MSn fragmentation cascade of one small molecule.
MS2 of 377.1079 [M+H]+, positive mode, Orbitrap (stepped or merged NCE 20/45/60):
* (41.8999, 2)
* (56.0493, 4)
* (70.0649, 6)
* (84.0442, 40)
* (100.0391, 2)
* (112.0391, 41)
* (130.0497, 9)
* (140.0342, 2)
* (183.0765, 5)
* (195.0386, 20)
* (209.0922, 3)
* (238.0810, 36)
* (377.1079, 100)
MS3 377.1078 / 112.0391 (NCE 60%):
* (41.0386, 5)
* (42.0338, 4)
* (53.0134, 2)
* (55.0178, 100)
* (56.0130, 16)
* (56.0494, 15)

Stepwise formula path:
C17H18FN4O3S+, minus C12H12FN3OS gives C5H6NO2+
1. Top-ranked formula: C17H17FN4O3S
2. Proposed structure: O=C(CN1C(=O)CCC1=O)N1CCN(c2nc3c(F)cccc3s2)CC1
